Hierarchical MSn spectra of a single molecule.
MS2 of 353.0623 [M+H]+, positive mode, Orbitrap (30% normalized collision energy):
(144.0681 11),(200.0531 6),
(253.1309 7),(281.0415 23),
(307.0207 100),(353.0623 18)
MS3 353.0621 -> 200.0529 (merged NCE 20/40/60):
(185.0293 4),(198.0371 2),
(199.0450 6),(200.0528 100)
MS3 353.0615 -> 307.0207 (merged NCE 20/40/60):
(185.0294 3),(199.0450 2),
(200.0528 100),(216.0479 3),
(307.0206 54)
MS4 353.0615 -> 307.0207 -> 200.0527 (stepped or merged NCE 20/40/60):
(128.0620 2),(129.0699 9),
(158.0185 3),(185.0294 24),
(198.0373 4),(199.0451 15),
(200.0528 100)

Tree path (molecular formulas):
C15H17N2O4S2+ -(C3H7NO4S)-> C12H10NS+
C15H17N2O4S2+ -(C2H6O)-> C13H11N2O3S2+ -(CHNO3S)-> C12H10NS+
formula	C15H16N2O4S2
smiles	O(CC)C(=O)NS(=O)(=O)c1cnccc1Sc1cccc(C)c1
